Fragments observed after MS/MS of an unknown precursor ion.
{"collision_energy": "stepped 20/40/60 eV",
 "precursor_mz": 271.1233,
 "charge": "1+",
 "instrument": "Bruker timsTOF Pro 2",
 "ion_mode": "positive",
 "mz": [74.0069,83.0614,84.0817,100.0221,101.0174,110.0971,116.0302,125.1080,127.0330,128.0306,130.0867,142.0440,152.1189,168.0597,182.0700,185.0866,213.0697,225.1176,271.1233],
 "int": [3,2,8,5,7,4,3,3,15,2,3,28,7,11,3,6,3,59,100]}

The [M+H]+ assignment implies a neutral mass of 271.1233 - 1.0073 = 270.1160 Da.
25 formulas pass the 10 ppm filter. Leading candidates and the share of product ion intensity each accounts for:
C11H18N4O2S +3.6 ppm, 97%
C10H20ClFN2O3 +5.1 ppm, 77%
C9H20FN2O4P +5.7 ppm, 84%
C6H16F2N8S -9.8 ppm, 89%
The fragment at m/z 110.0971 argues against C6H16F2N8S, since only C11H18N4O2S gives a fit, namely C7H12N+.
Fragment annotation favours C11H18N4O2S, with a +3.6 ppm error and RDBE of 5.
Assign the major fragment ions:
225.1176 C10H17N4S+, loss of formic acid (or H2O + CO) (CH2O2)
185.0866 C7H13N4S+, loss of C4H6O2
168.0597 C7H10N3S+, loss of C4H9NO2
142.0440 C5H8N3S+, loss of C6H11NO2
127.0330 C5H7N2S+, loss of C6H12N2O2
110.0971 C7H12N+, loss of C4H7N3O2S
101.0174 C3H5N2S+, loss of C8H14N2O2
84.0817 C5H10N+, loss of C6H9N3O2S
Fragments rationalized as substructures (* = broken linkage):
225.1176 *C(CC)N1CCN(c2nc(C)ns2)CC1
185.0866 *N1CCN(c2nc(C)ns2)CC1
168.0597 *CCN(CC*)c1nc(C)ns1
101.0174 *c1nc(C)ns1
What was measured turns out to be CCC(C(=O)O)N1CCN(c2nc(C)ns2)CC1, i.e. C11H18N4O2S.
Note: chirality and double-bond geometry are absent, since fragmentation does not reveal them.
